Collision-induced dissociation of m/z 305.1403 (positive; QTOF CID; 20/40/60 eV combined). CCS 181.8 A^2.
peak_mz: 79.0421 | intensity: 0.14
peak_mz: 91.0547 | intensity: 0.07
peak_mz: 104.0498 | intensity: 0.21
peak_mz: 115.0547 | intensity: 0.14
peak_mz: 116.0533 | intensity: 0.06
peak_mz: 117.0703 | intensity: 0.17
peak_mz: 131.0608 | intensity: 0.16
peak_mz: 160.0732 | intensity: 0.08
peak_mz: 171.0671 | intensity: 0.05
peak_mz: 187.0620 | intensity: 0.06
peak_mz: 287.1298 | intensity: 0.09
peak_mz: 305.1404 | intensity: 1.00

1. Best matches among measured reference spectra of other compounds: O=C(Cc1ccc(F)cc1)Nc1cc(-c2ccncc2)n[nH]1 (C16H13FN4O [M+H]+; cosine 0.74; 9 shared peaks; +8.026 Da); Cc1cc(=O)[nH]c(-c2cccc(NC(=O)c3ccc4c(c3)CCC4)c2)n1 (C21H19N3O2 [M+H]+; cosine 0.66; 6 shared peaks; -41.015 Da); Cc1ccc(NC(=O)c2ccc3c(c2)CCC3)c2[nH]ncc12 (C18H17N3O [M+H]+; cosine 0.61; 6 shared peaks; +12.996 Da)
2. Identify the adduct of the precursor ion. [M+H]+
3. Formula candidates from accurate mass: C18H16N4O (+2.0 ppm), C16H21N2O2P (-3.4 ppm), C17H21ClN2O (-4.0 ppm), C9H22ClFN4O4 (+5.5 ppm), C11H21N4O4P (+9.8 ppm); 35 CHNOPSFCl formulas within 10 ppm
4. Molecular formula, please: C18H16N4O
5. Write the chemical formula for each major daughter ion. 287.1298 C18H15N4+, 187.0620 C9H7N4O+, 171.0671 C9H7N4+, 117.0703 C9H9+, 115.0547 C9H7+, 104.0498 C7H6N+, 91.0547 C7H7+, 79.0421 C5H5N+
6. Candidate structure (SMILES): O=C(Nc1cc(-c2ccncc2)n[nH]1)C1(c2ccccc2)CC1
